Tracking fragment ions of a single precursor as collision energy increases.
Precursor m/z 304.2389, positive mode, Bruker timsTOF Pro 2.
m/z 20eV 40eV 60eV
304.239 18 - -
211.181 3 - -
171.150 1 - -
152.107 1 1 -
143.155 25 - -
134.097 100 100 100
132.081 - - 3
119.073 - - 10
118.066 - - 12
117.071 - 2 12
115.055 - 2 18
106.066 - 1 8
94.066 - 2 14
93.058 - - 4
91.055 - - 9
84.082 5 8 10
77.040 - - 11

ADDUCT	[M+H]+
FRAGMENTS	143.155 C8H19N2+, 134.097 C9H12N+, 119.073 C8H9N+, 118.066 C8H8N+, 117.071 C9H9+, 115.055 C9H7+, 94.066 C6H8N+, 77.040 C6H5+
FORMULA	C18H29N3O
SMILES	CC(C)NC1CCCN(C(=O)C(C)(C)Nc2ccccc2)C1
